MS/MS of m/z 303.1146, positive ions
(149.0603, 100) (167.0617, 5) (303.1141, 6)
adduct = [M+H]+
neutral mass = 302.1067
candidate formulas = C16H15FN2O3 (+2.2 ppm), C8H20ClFN6OS (-6.2 ppm), C11H15F5N2O2 (+6.5 ppm), C10H24Cl2N4S (-8.4 ppm), C14H15ClN6 (+8.8 ppm); 50 CHNOPSFCl formulas within 10 ppm
formula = C16H15FN2O3
fragments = 167.0617 C8H8FN2O+
smiles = O=C(NCc1cccc2c1OCCO2)Nc1ccccc1F
instrument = Bruker timsTOF Pro 2
collision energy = 20 eV
ccs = 166.4
